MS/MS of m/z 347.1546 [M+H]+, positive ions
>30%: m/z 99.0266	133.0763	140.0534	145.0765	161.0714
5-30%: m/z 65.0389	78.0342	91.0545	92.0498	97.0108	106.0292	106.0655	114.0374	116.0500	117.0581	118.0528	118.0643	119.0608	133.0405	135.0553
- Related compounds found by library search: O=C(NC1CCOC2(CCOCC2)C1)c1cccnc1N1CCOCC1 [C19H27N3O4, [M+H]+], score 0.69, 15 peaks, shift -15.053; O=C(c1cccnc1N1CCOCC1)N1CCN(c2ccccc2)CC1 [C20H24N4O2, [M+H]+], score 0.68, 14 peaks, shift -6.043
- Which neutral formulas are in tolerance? C25H18N2 (+0.9 ppm), C17H22N4O2S (+2.8 ppm), C14H26ClF3N2S (+4.6 ppm); 69 CHNOPSFCl formulas within 10 ppm
- Composition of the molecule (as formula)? C17H22N4O2S
- Give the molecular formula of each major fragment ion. 161.0714 C9H9N2O+, 140.0534 C7H10NS+, 133.0763 C8H9N2+
- Title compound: N-[1-(2,4-dimethyl-1,3-thiazol-5-yl)ethyl]-2-(morpholin-4-yl)pyridine-3-carboxamide
- Annotation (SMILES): Cc1nc(C)c(C(C)NC(=O)c2cccnc2N2CCOCC2)s1
- Which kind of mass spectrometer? Bruker timsTOF Pro 2
- Energy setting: 60 eV
- CCS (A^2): 184.2
